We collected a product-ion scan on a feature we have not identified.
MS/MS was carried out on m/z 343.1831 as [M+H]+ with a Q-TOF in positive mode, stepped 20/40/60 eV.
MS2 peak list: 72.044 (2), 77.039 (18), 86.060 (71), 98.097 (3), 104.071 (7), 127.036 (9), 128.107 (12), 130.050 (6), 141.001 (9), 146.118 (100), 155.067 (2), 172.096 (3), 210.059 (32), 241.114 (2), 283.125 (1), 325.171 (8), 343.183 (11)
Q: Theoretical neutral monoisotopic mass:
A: 342.1755
Q: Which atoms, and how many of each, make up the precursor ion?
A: C17H25F2N2O3+
Q: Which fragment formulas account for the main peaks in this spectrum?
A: 146.118 C7H16NO2+; 128.107 C7H14NO+; 127.036 C7H5F2+; 86.060 C4H8NO+; 77.039 C6H5+
Q: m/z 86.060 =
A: C4H8NO+
Q: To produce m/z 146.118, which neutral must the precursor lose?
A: C10H9F2NO
Q: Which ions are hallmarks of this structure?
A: 77.039 = phenyl
Q: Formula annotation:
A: C17H24F2N2O3
Q: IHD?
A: 6
Q: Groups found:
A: alcohol; urea; benzene ring; morpholine; aryl fluoride
Q: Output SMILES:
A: Fc1cc(F)ccc1C(C)CNC(=O)N1CCOCC1CC(C)O
